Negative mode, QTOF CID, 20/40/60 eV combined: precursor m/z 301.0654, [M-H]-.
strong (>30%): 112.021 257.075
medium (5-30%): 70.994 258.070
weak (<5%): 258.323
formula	C15H14N2O3S
smiles	Cc1nc(CC(=O)N2CC(C(=O)O)c3ccccc32)cs1
name	1-[2-(2-methyl-1,3-thiazol-4-yl)acetyl]-2,3-dihydro-1H-indole-3-carboxylic acid
